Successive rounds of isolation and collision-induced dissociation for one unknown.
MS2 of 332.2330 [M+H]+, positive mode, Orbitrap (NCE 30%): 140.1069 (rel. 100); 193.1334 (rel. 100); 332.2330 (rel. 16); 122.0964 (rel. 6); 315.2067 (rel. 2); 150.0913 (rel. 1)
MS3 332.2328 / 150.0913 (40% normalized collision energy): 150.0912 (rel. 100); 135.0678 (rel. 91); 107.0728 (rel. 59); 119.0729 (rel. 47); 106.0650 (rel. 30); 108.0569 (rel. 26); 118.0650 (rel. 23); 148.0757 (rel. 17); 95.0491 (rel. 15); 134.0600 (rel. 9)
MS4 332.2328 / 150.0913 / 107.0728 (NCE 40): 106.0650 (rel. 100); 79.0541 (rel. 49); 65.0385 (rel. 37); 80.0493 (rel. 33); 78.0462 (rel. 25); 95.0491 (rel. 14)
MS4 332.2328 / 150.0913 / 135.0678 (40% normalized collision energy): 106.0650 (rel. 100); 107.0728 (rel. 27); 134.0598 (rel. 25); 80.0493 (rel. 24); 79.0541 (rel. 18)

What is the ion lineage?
C19H30N3O2+, minus C10H18N2O gives C9H12NO+, minus C2H3O gives C7H9N+
C19H30N3O2+, minus C10H18N2O gives C9H12NO+, minus CH3 gives C8H9NO+
FORMULA: C19H29N3O2
SMILES: COc1cccc(N2CCN(C(=O)CCC3CCNCC3)CC2)c1
